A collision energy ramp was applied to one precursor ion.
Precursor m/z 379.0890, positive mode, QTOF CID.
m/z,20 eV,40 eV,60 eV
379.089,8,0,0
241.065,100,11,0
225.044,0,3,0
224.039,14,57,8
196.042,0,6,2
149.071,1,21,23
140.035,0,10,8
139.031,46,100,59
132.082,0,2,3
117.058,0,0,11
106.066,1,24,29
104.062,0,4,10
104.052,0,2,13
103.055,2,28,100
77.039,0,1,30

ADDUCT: [M+H]+
FRAGMENTS: 224.039 C10H10NO3S+; 149.071 C8H9N2O+; 139.031 C8H8Cl+; 117.058 C8H7N+; 106.066 C7H8N+; 103.055 C8H7+; 77.039 C6H5+
FORMULA: C18H19ClN2O3S
SMILES: CC(NC(=O)c1cccc(N2CCCS2(=O)=O)c1)c1ccc(Cl)cc1
